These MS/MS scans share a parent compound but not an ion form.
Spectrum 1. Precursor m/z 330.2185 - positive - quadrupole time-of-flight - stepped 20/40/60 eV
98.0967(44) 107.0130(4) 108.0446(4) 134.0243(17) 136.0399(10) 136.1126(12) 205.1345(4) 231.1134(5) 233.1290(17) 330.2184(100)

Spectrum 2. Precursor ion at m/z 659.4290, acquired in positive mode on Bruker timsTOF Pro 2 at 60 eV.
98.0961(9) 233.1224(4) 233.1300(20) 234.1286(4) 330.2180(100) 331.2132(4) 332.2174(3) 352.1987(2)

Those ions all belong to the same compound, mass 329.2112 from 330.2185 as [M+H]+; 329.2109 from 659.4290 as [2M+H]+.
From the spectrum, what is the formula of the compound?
C19H27N3O2
Product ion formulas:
from the [M+H]+ precursor, 233.1290 C13H17N2O2+; 231.1134 C13H15N2O2+; 136.0399 C7H6NO2+; 134.0243 C7H4NO2+; 98.0967 C6H12N+
Annotation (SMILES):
O=C(c1cncc(C(=O)N2CCCCCC2)c1)N1CCCCCC1
